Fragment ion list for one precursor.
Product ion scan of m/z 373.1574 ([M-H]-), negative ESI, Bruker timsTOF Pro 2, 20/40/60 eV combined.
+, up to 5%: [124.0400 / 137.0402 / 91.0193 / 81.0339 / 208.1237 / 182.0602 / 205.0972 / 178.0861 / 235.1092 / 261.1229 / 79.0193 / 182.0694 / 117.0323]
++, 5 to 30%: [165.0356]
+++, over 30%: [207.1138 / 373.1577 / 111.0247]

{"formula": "C20H23FN2O4", "smiles": "Cc1occc1C(=O)NC1CCN(C(=O)C(C)Oc2cccc(F)c2)CC1"}
